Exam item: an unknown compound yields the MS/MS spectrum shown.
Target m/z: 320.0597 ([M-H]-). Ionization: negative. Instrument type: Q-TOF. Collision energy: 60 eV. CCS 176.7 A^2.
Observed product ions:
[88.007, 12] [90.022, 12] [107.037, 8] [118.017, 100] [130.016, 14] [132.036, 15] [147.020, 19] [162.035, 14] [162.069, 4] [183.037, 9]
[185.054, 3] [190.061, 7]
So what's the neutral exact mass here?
321.0680
Precursor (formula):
C15H12ClFN3O2-
Which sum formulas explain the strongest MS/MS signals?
183.037 C11H4FN2-; 147.020 C7H3N2O2-; 90.022 C5H2N2-
m/z 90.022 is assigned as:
C5H2N2-
Which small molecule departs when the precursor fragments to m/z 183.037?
C4H8ClNO2
Provide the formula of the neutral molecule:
C15H13ClFN3O2
How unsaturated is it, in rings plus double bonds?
10
Groups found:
amide, benzene ring, pyridine, aryl fluoride, aryl chloride
Please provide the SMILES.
CN(C)C(=O)c1cc(NC(=O)c2cc(F)cc(Cl)c2)ccn1
